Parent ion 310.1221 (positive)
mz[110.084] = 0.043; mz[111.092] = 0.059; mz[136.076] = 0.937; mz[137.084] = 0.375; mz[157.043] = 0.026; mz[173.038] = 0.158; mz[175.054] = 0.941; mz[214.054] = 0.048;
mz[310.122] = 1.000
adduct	[M+H]+
neutral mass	309.1147
formula	C14H19N3O3S
precursor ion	C14H20N3O3S+
fragments	175.054 C6H11N2O2S+; 173.038 C6H9N2O2S+; 137.084 C8H11NO+; 136.076 C8H10NO+; 111.092 C6H11N2+
rdbe	7
smiles	CCc1ccc(O)c(NS(=O)(=O)c2c(C)nn(C)c2C)c1
instrument	Orbitrap ID-X
collision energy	NCE 20
